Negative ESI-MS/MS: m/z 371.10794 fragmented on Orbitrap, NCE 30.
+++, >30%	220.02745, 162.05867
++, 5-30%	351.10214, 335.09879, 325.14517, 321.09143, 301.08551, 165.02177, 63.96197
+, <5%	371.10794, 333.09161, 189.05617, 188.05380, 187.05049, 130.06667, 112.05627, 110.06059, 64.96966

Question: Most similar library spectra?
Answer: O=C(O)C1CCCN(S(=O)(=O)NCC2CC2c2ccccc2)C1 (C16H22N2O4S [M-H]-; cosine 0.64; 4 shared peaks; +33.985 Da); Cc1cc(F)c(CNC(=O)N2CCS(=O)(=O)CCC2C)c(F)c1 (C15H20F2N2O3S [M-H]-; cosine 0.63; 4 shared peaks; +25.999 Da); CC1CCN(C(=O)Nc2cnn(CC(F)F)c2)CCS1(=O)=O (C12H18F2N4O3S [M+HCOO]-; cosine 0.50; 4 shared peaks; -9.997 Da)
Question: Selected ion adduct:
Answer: [M-H]-
Question: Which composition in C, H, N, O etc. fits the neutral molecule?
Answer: C16H19ClF2N4O2
Question: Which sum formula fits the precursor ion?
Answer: C16H18ClF2N4O2-
Question: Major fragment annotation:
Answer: 351.10214 C16H17ClFN4O2-; 321.09143 C15H15ClFN4O-; 301.08551 C15H14ClN4O-; 220.02745 C10H7ClN3O-
Question: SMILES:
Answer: Cn1c(CNC(=O)N2CCC(F)(F)C(CO)C2)nc2cccc(Cl)c21
